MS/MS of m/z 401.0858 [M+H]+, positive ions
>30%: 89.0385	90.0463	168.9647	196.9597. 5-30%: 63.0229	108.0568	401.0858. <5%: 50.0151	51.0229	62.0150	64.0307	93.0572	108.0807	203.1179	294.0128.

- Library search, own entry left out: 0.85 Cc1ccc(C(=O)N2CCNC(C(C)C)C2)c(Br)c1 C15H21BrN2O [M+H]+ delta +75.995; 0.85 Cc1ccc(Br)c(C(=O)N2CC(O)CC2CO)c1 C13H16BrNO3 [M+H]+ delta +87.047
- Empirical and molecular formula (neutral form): C20H21BrN2O2
- Propose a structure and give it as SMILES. Cc1ccc(Br)c(C(=O)N2CCC(C(=O)N(C)c3ccccc3)C2)c1
- Instrument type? Orbitrap ID-X, MSn scans merged into one pseudo-MS2
- Collision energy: NCE 20/30/40/60 merged
